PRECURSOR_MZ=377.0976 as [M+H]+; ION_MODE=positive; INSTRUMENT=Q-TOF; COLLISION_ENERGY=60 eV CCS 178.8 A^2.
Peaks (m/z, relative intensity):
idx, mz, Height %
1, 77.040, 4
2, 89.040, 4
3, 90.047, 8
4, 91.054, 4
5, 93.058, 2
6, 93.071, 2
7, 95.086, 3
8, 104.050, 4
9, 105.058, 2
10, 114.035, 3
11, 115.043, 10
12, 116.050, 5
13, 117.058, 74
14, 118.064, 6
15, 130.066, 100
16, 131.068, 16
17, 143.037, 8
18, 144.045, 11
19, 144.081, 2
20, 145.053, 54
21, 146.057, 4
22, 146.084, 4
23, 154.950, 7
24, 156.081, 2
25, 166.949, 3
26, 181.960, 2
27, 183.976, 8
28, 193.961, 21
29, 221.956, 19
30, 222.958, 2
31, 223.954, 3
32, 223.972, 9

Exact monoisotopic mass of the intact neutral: 376.0899. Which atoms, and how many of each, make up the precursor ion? C17H22BrN4O+. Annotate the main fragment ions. 154.950 C6H4Br+, 145.053 C7H5N4+, 77.040 C6H5+. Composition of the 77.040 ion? C6H5+. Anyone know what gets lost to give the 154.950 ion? C11H18N4O. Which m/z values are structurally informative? 77.040 = phenyl. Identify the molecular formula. C17H21BrN4O. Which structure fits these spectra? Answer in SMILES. CN(CC1CCCCC1)C(=O)c1cn(-c2ccccc2Br)nn1.
